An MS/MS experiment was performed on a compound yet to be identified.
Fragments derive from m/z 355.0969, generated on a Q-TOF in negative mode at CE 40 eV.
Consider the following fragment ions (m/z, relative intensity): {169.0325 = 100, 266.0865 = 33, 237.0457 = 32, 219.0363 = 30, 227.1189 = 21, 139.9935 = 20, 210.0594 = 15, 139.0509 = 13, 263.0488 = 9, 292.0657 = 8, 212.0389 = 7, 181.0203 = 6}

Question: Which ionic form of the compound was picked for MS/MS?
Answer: [M+HCOO]-
Question: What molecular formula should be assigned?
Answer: C14H18N2O4S
Question: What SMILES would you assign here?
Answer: CCS(=O)(=O)c1ccc(C(=O)N2CCCC2C(N)=O)cc1
